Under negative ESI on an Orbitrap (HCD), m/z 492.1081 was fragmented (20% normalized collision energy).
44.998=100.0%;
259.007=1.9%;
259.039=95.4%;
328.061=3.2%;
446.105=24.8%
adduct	[M+HCOO]-
formula	C23H18ClN5O3
smiles	C(CNC(=O)c1cc2ccccc2o1)n1ncc2c(=O)n(Cc3cccc(Cl)c3)cnc21
